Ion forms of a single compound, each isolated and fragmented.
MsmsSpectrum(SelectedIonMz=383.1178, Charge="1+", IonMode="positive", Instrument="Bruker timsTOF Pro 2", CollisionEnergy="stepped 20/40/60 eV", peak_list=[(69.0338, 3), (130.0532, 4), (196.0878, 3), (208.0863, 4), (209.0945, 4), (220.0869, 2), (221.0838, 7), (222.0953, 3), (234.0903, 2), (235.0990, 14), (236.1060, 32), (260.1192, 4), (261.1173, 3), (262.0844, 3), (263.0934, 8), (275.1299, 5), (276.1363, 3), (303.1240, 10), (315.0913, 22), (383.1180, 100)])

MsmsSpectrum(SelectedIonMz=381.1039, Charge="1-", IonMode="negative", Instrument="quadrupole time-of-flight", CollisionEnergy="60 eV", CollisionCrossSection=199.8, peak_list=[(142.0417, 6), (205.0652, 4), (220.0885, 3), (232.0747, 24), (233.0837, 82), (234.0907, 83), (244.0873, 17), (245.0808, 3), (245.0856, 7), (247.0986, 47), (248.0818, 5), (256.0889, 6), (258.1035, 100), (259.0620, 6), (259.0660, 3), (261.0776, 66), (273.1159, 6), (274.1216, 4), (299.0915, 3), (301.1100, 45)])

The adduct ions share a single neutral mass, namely 382.1105 from 383.1178 as [M+H]+, 382.1112 from 381.1039 as [M-H]-.
Question: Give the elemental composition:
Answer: C19H18N4O3S
Question: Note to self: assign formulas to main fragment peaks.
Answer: from the [M-H]- precursor, 301.1100 C18H13N4O-, 261.0776 C15H9N4O-, 247.0986 C15H11N4-, 233.0837 C14H9N4-, 142.0417 C8H4N3-
Question: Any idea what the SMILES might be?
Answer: c1c(S(C)(=O)=O)ccc2ncnc(Nc3ccc(NC(=O)C4CC4)cc3)c12
